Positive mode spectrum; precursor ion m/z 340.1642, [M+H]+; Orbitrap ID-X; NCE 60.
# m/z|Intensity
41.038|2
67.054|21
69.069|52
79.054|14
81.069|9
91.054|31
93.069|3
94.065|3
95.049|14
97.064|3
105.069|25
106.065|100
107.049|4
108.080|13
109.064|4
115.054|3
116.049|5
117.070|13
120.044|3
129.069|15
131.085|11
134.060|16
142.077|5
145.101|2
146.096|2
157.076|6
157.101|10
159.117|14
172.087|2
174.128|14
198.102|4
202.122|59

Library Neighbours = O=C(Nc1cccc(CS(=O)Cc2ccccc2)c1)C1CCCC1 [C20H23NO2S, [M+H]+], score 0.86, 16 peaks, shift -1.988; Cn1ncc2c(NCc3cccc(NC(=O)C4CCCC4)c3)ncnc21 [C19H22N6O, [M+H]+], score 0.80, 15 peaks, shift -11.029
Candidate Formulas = C14H30ClN3S2 (-0.1 ppm), C14H21F4N3O2 (-0.2 ppm), C7H21F4N9S (-2.2 ppm), C19H21N3O3 (-4.0 ppm), C10H23FN7O3P (-4.4 ppm); 25 CHNOPSFCl formulas within 5 ppm
Formula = C19H21N3O3
Diagnostic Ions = 91.054 = benzyl/tropylium
Smiles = O=C(O)c1cccc(NCc2cccc(NC(=O)C3CCCC3)c2)n1
